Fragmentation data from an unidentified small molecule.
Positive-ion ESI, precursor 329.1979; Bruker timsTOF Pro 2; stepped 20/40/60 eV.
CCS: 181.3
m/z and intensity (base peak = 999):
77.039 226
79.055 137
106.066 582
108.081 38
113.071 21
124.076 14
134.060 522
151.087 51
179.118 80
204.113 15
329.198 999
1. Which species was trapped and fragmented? [M+H]+
2. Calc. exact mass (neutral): 328.1899
3. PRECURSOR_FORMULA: C18H25N4O2+
4. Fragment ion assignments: 134.060 C8H8NO+; 106.066 C7H8N+; 77.039 C6H5+
5. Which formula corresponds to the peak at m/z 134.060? C8H8NO+
6. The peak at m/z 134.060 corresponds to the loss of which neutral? C10H17N3O
7. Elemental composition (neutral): C18H24N4O2
8. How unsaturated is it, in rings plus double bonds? 9
9. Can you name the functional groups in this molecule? amide; pyridine
10. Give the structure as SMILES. CCc1nnc(CC2CCC(NC(=O)c3c(C)cncc3C)C2)o1
11. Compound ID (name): N-[(1S,3R)-3-[(5-ethyl-1,3,4-oxadiazol-2-yl)methyl]cyclopentyl]-3,5-dimethylpyridine-4-carboxamide
